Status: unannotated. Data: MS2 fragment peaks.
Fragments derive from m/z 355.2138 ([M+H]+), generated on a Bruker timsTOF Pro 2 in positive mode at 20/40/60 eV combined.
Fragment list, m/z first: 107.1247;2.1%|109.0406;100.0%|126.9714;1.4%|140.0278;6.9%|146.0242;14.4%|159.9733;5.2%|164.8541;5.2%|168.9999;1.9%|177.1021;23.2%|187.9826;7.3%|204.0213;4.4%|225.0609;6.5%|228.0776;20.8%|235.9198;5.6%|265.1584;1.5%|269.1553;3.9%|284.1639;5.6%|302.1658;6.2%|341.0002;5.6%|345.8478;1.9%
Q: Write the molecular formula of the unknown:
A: C20H26N4O2
Q: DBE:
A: 10
Q: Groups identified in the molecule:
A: amide; benzene ring; pyrazole
Q: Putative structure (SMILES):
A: Cc1c(C(=O)Nc2ccccc2C(=O)NC(C)C)cnn1C1CCCC1
